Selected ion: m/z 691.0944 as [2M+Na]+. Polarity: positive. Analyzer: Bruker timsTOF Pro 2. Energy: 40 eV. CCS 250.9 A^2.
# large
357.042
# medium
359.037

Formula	C16H12ClFN2O3
